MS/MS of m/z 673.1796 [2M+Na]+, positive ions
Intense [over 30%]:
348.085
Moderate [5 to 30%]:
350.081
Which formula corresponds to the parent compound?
C16H17F2NO2S
Instrument:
Bruker timsTOF Pro 2
Which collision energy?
20 eV
CCS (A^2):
231.3
